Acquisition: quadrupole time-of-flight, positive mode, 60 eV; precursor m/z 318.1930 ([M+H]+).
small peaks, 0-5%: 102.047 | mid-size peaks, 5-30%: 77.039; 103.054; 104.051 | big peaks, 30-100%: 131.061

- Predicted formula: C16H23N5O2
- Structure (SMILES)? CN(CC(N)=O)CC1CN(Cc2ccc3cn[nH]c3c2)CCO1
